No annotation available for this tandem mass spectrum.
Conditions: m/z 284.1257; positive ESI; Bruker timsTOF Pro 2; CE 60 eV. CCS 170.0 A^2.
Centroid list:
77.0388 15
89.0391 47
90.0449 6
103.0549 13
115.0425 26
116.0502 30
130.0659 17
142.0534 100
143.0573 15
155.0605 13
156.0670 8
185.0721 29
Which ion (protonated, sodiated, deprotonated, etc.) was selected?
[M+H]+
Neutral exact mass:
283.1182
Precursor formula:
C13H14N7O+
Formula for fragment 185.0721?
C11H9N2O+
Peaks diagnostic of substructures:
77.0388 = phenyl
What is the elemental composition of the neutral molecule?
C13H13N7O
Identify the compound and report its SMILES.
c1cccc(-n2nc(C(=O)NCc3nnn[nH]3)cc2C)c1
Identify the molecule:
5-methyl-1-phenyl-N-[(1H-1,2,3,4-tetrazol-5-yl)methyl]-1H-pyrazole-3-carboxamide
